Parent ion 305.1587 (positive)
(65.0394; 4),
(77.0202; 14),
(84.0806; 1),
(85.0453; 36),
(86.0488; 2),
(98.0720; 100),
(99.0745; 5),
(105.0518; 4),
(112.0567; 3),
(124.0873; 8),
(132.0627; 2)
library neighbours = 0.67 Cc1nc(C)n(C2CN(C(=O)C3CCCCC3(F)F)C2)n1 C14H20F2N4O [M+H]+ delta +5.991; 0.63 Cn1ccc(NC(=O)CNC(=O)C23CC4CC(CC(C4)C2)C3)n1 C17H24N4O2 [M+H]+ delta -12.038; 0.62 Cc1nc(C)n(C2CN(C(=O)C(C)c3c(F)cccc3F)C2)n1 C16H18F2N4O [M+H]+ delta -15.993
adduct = [M+H]+
formula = C13H19F3N4O
fragments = 98.0720 C4H8N3+, 85.0453 C5H6F+, 77.0202 C3H3F2+
smiles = Cc1nc(C)n(C2CN(C(=O)CC(C)(C)C(F)(F)F)C2)n1
instrument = Bruker timsTOF Pro 2
collision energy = 60 eV
ccs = 170.3
